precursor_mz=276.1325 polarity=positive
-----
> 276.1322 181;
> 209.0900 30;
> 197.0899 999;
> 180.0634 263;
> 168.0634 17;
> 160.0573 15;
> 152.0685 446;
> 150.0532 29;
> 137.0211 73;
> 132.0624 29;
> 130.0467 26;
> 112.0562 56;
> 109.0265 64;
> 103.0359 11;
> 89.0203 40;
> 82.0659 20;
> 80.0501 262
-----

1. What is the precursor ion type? [M+H]+
2. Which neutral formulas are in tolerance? C14H20ClF2N (0.0 ppm), C12H16F3N3O (+2.5 ppm), C10H13N9O (+3.3 ppm), C14H17N3O3 (-6.4 ppm), C9H20F3N3OS (-9.8 ppm); 16 CHNOPSFCl formulas within 10 ppm
3. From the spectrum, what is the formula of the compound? C12H16F3N3O
4. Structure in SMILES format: C1(C(F)(F)F)CN(C)CC1C(=O)NCc1ccc[nH]1
5. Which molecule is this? (3S,4S)-1-methyl-N-[(1H-pyrrol-2-yl)methyl]-4-(trifluoromethyl)pyrrolidine-3-carboxamide
6. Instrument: Bruker timsTOF Pro 2
7. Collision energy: 20/40/60 eV combined
8. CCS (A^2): 160.1
